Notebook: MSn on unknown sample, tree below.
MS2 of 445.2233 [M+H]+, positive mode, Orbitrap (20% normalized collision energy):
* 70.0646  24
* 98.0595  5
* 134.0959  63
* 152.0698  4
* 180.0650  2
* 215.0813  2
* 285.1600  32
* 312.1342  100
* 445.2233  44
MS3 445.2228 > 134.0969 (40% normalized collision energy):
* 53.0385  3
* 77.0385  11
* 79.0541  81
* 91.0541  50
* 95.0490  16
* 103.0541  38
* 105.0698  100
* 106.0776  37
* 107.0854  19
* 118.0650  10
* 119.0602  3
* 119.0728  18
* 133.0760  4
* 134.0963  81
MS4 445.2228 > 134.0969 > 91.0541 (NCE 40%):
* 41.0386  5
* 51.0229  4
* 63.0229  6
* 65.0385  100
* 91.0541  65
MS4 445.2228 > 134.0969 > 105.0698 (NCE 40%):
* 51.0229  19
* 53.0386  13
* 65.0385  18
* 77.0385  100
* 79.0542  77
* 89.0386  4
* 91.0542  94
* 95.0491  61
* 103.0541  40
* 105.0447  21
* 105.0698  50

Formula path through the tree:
C26H29N4O3+ -(C17H17N3O3)-> C9H12N+ -(C2H5N)-> C7H7+
C26H29N4O3+ -(C17H17N3O3)-> C9H12N+ -(CH3N)-> C8H9+
1. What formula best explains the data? C26H28N4O3
2. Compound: 1-(3,4-DIMETHYLPHENYL)-4-{2-[3-(4-METHYLPHENYL)-1,2,4-OXADIAZOL-5-YL]PYRROLIDINE-1-CARBONYL}PYRROLIDIN-2-ONE
3. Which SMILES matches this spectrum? Cc1ccc(-c2noc(C3CCCN3C(=O)C3CC(=O)N(c4ccc(C)c(C)c4)C3)n2)cc1
